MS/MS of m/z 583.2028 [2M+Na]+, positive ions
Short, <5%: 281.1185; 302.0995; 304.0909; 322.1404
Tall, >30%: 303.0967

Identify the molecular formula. C14H12N6O. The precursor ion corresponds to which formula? C28H24N12NaO2+. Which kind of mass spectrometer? Bruker timsTOF Pro 2. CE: 20/40/60 eV combined. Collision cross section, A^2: 237.7.
